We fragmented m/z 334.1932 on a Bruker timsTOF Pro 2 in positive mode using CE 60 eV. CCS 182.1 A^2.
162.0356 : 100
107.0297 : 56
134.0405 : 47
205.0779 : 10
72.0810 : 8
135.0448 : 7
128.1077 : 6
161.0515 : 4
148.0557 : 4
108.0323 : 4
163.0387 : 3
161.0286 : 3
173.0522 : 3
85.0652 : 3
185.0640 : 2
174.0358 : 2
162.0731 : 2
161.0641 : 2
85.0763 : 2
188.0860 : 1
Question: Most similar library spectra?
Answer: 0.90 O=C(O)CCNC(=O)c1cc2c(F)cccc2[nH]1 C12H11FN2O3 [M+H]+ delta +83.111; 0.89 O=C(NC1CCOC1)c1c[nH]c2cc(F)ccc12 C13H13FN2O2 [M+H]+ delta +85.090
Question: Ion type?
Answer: [M+H]+
Question: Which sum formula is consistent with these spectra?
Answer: C18H24FN3O2
Question: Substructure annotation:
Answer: amide; tertiary amine; benzene ring; indole; aryl fluoride
Question: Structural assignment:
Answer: CN(C)CCN(CC1CCCO1)C(=O)c1cc2c(F)cccc2[nH]1
